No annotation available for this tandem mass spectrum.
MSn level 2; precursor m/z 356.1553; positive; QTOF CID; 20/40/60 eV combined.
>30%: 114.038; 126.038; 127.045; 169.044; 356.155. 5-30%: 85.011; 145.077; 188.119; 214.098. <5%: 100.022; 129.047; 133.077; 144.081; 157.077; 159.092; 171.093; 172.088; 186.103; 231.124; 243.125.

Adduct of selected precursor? [M+H]+. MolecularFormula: C18H21N5OS. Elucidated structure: Cc1nc(C)c(CNC(=O)N2CCN(c3ccccc3C#N)CC2)s1.
